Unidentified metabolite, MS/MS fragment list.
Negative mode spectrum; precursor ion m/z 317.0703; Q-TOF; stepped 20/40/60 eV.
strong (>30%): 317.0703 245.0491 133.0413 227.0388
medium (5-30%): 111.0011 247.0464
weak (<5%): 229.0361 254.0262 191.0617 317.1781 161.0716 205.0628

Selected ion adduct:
[M-H]-
Top-ranked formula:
C16H15ClN2O3
Putative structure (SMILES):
COCC(=O)Nc1ccccc1NC(=O)c1ccc(Cl)cc1
